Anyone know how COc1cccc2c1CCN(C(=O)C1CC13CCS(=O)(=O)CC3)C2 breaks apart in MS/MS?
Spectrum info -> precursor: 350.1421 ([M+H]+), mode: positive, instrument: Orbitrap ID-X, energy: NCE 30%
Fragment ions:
93.0694 : 22.0 = C7H9+
159.0470 : 6.0 = C7H11O2S+
164.1066 : 100.0 = C10H14NO+
350.1417 : 4.5 = C18H24NO4S+
